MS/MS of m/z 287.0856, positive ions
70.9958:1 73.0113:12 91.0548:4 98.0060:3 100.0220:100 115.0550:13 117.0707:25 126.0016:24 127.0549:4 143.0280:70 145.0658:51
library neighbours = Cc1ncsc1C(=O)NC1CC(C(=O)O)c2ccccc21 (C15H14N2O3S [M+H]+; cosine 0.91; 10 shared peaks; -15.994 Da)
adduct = [M+H]+
formula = C15H14N2O2S
fragments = 145.0658 C10H9O+; 143.0280 C5H7N2OS+; 100.0220 C4H6NS+
rdbe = 10
groups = amide; benzene ring; furan; thiazole
smiles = c1(C)ncsc1C(=O)NC(C)c1cc2ccccc2o1
instrument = Bruker timsTOF Pro 2
collision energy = 40 eV
ccs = 173.8
